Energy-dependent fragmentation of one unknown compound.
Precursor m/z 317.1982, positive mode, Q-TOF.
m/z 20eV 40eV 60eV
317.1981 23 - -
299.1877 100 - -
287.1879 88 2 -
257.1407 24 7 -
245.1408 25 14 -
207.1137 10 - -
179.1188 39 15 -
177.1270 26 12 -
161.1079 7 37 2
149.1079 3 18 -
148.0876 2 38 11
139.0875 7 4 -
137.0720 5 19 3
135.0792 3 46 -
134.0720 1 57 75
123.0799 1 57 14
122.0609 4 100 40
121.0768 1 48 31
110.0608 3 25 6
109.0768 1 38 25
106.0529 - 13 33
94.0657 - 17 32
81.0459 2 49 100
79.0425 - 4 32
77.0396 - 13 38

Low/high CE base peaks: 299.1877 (C17H23N4O+) / 81.0459 (C4H5N2+).
{"adduct": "[M+H]+", "fragments": "299.1877 C17H23N4O+, 287.1879 C16H23N4O+, 257.1407 C14H17N4O+, 245.1408 C13H17N4O+, 179.1188 C10H15N2O+, 161.1079 C10H13N2+, 149.1079 C9H13N2+, 148.0876 C8H10N3+", "formula": "C17H24N4O2", "smiles": "C(NC1CCOC1c1ccnn1C(C)C)c1cccc(OC)n1", "name": "(2S,3S)-N-[(6-methoxypyridin-2-yl)methyl]-2-[1-(propan-2-yl)-1H-pyrazol-5-yl]oxolan-3-amine"}
